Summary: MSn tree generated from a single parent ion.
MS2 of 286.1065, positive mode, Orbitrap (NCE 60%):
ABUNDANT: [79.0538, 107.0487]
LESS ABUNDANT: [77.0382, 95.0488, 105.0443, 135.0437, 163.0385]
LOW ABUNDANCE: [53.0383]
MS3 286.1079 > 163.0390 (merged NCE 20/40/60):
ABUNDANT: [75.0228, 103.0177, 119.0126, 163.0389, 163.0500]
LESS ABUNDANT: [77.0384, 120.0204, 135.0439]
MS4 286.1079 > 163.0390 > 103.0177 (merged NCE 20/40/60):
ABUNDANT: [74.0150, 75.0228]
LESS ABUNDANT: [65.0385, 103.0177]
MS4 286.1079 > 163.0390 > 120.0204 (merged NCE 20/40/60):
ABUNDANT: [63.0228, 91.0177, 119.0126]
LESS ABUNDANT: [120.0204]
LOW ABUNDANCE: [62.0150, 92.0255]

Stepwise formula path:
C16H16NO4+ -(C7H9NO)-> C9H7O3+ -(C2H4O2)-> C7H3O+
C16H16NO4+ -(C7H9NO)-> C9H7O3+ -(C2H3O)-> C7H4O2+
{"adduct": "[M+H-H2O]+", "formula": "C16H17NO5", "smiles": "COC(=O)c1ccc(C(=O)NCCC(O)c2ccco2)cc1"}
